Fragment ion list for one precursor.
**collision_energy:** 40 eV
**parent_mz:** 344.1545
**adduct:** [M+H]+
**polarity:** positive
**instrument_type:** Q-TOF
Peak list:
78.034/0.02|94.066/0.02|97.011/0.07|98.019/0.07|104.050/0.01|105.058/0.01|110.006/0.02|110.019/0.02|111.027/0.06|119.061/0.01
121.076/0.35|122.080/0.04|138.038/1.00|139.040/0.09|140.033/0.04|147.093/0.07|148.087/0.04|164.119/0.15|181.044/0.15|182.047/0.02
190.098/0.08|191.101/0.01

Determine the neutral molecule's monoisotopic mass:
343.1467
Neutral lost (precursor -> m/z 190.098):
C7H10N2S
Neutral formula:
C17H21N5OS
Give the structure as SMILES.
O=C(NCc1nc(C2CC2)cs1)N1CCN(c2ccccn2)CC1
Record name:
N-[(4-cyclopropyl-1,3-thiazol-2-yl)methyl]-4-(pyridin-2-yl)piperazine-1-carboxamide
